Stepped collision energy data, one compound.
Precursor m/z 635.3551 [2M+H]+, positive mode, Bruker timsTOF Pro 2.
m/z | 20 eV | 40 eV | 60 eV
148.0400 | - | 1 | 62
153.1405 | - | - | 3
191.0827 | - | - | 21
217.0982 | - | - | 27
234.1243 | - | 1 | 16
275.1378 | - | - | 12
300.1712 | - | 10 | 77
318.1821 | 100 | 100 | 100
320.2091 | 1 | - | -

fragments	318.1821 C17H24N3O3+, 300.1712 C17H22N3O2+, 275.1378 C15H19N2O3+, 234.1243 C12H16N3O2+, 217.0982 C12H13N2O2+, 191.0827 C10H11N2O2+, 148.0400 C8H6NO2+
formula	C17H23N3O3
smiles	NC(=O)c1cccc(C(=O)N2CCN(C3CCCC3O)CC2)c1
